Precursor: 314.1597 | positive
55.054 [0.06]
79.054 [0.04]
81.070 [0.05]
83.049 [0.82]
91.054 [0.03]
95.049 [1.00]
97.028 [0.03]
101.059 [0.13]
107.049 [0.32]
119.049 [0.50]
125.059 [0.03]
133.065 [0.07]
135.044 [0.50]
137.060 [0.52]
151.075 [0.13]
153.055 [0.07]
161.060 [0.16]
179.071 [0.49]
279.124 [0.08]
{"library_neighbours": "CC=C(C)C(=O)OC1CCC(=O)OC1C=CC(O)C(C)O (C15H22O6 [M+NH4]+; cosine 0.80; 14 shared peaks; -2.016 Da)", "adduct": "[M+NH4]+", "neutral_mass": "296.1260", "candidate_formulas": "C15H20O6 (-0.4 ppm), C11H17ClN8 (-2.0 ppm), C12H12N10 (+4.2 ppm), C8H17F5N4O2 (-4.4 ppm); 18 CHNOPSFCl formulas within 5 ppm", "formula": "C15H20O6", "fragments": "179.071 C10H11O3+; 161.060 C10H9O2+; 137.060 C8H9O2+; 135.044 C8H7O2+; 119.049 C8H7O+; 107.049 C7H7O+; 95.049 C6H7O+; 83.049 C5H7O+", "class": "Pyrans / Pyranones and derivatives", "groups": "ester, lactone, alcohol", "smiles": "CC=C(C)C(=O)OC1C=CC(=O)OC1C=CC(O)C(C)O", "name": "Phomopsolide B", "main_family": "Diaporthaceae", "instrument": "Orbitrap ID-X", "collision_energy": "NCE 20%"}
